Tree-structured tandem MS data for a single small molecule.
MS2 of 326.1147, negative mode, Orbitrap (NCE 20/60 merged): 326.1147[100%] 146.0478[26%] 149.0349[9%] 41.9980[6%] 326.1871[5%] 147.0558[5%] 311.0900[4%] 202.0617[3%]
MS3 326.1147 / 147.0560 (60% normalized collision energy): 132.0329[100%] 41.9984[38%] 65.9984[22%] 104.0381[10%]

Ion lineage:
C17H16N3O4-, minus C9H9NO3 gives C8H7N2O-
1. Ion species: [M-H]-
2. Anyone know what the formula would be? C17H17N3O4
3. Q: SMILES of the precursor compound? Cn1c(=O)[nH]c2ccc(C(=O)N3CCOC(c4ccco4)C3)cc21
